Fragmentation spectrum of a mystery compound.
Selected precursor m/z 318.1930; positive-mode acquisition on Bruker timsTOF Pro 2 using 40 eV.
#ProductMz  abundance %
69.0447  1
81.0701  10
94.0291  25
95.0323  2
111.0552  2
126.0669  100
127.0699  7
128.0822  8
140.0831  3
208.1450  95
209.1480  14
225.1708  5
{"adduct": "[M+H]+", "formula": "C16H23N5O2", "smiles": "Cn1nc(CC2CCCCC2NC(=O)c2ccc[nH]2)n(C)c1=O"}
